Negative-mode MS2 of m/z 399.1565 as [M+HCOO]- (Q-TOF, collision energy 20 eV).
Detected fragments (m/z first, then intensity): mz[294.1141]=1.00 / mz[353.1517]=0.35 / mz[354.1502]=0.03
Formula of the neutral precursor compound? C20H22N2O4. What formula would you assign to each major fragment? 353.1517 C20H21N2O4-; 294.1141 C18H16NO3-. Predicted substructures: amide; alcohol; benzene ring; piperidine. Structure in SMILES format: NC(=O)CC1(O)CCCN(C(=O)c2cccc(Oc3ccccc3)c2)C1.
